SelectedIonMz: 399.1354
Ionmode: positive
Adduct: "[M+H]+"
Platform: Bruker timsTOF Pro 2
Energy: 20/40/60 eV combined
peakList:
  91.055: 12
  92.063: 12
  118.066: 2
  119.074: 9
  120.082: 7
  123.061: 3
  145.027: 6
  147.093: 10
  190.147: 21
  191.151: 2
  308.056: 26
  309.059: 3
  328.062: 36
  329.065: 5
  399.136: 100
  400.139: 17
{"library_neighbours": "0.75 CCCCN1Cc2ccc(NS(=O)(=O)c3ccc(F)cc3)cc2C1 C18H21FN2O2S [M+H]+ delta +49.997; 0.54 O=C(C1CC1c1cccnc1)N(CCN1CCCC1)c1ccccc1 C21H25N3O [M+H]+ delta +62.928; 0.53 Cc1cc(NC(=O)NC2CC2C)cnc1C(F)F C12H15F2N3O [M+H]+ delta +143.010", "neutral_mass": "398.1276", "formula": "C19H21F3N2O2S", "fragments": "328.062 C15H13F3NO2S+, 308.056 C15H12F2NO2S+, 145.027 C7H4F3+", "smiles": "CCCCN1Cc2ccc(NS(=O)(=O)c3ccccc3C(F)(F)F)cc2C1"}
